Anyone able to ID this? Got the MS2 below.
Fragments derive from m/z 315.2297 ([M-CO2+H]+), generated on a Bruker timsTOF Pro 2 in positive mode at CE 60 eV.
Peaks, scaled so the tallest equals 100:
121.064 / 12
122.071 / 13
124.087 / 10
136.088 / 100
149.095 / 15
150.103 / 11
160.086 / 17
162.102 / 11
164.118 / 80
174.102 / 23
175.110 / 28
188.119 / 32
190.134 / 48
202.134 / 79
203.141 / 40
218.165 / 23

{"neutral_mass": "358.2117", "precursor_ion": "C17H27N6+", "fragments": "218.165 C13H20N3+; 203.141 C12H17N3+; 202.134 C12H16N3+; 190.134 C11H16N3+; 188.119 C11H14N3+; 175.110 C10H13N3+; 164.118 C9H14N3+; 136.088 C7H10N3+", "formula": "C18H26N6O2", "rdbe": "9", "groups": "carboxylic acid, piperidine, pyrimidine", "smiles": "CCn1cnnc1C1CCCN(c2cc(C(C)(C)C)nc(C(=O)O)n2)C1"}
